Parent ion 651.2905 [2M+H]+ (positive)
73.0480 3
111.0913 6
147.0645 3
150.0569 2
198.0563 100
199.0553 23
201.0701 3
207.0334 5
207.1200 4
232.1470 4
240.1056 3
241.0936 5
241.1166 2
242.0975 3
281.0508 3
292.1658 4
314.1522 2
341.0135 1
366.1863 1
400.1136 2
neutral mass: 325.1426
formula: C18H19N3O3
rdbe: 11
groups: amide, lactam, benzene ring, pyridine
smiles: CC1CC(=O)NCCN1C(=O)c1ccc(Oc2cccnc2)cc1
instrument: Bruker timsTOF Pro 2
collision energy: 60 eV
ccs: 238.0
